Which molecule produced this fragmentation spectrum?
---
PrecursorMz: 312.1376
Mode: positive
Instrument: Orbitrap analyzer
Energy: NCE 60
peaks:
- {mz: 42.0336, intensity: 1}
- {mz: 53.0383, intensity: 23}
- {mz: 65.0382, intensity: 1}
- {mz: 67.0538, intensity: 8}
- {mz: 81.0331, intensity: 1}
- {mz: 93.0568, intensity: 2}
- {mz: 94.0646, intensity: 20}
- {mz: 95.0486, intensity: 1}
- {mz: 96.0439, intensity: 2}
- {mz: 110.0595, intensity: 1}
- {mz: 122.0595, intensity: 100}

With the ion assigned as [M+H]+, the free molecule has mass 312.1376 - 1.0073 = 311.1303.
Formula: C14H21N3O3S, -0.1 ppm, RDBE 6 (one of 16 candidates at 5 ppm).
What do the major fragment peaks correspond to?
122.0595 C7H8NO+, loss of C7H14N2O2S
94.0646 C6H8N+, loss of C8H14N2O3S
67.0538 C5H7+, loss of C9H15N3O3S
53.0383 C4H5+, loss of C10H17N3O3S
Matched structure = 1-(CYCLOPROPANESULFONYL)-4-[(6-METHOXYPYRIDIN-3-YL)METHYL]PIPERAZINE, C14H21N3O3S, c1cc(CN2CCN(S(=O)(=O)C3CC3)CC2)cnc1OC
